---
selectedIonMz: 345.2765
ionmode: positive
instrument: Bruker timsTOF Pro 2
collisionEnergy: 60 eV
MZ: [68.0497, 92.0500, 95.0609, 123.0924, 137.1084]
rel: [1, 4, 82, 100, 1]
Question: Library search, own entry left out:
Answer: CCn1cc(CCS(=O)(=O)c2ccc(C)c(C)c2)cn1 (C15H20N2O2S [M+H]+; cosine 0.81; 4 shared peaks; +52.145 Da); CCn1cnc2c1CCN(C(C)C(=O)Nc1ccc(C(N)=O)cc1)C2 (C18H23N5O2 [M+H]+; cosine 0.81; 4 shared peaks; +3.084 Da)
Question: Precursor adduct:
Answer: [M+H]+
Question: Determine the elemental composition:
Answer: C19H32N6
Question: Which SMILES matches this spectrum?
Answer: C(C)n1cc(CCN(C)CC2CCCN(C)C2c2ccnn2C)cn1
